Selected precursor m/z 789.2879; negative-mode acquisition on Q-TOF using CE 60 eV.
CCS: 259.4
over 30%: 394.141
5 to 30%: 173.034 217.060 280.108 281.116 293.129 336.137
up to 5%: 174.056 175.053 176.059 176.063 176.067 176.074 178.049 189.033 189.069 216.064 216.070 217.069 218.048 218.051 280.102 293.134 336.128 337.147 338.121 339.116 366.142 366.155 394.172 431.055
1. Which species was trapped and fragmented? [2M-H]-
2. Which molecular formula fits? C21H21N3O5
3. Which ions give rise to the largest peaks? 394.141 C21H20N3O5-; 293.129 C18H17N2O2-; 280.108 C16H14N3O2-; 217.060 C11H9N2O3-; 189.069 C10H9N2O2-; 173.034 C9H5N2O2-
4. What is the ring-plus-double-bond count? 13
5. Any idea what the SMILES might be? CC1Oc2ccc(NC(=O)COc3cccc(N4CCCC4=O)c3)cc2NC1=O
6. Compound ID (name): N-(2-methyl-3-oxo-3,4-dihydro-2H-1,4-benzoxazin-6-yl)-2-[3-(2-oxopyrrolidin-1-yl)phenoxy]acetamide
